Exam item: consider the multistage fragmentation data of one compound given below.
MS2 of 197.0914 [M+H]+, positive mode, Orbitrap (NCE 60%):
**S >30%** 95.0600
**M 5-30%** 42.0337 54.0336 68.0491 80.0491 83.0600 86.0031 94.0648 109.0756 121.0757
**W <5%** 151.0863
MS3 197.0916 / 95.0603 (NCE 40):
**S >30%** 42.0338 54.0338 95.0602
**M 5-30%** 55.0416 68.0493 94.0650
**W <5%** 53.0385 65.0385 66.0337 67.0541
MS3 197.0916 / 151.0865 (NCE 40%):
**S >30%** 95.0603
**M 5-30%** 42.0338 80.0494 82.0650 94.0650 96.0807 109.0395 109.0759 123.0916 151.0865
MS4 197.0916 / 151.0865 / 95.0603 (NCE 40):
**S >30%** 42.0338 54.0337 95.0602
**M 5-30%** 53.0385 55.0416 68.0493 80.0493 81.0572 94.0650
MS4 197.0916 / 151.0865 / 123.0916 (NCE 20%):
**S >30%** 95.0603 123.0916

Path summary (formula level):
C9H13N2O3+, minus C4H6O3 gives C5H7N2+
C9H13N2O3+, minus CH2O2 gives C8H11N2O+, minus C3H4O gives C5H7N2+
C9H13N2O3+, minus CH2O2 gives C8H11N2O+, minus CO gives C7H11N2+
Deduce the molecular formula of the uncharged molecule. C9H12N2O3
Annotated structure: c1(C2CCOC2C(=O)O)cnn(C)c1
